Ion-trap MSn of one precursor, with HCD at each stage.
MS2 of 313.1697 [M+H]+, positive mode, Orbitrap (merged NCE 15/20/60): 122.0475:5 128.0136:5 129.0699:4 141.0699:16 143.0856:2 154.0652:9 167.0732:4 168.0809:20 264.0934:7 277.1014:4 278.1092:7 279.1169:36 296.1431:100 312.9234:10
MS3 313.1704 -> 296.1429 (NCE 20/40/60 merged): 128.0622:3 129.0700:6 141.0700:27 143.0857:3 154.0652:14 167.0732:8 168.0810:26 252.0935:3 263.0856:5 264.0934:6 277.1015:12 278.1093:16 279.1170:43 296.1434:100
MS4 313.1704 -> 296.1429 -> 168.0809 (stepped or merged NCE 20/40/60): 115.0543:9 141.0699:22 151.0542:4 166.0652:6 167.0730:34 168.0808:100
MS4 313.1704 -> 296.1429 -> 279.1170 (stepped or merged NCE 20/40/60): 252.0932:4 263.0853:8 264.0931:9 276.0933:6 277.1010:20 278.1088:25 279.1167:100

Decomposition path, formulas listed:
C22H21N2+ -(H3N)-> C22H18N+ -(C10H8)-> C12H10N+
C22H21N2+ -(H3N)-> C22H18N+ -(H3N)-> C22H15+
1. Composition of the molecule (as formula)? C22H20N2
2. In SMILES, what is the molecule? c12ccccc1c(C(N)C(N)c1cccc3ccccc13)ccc2
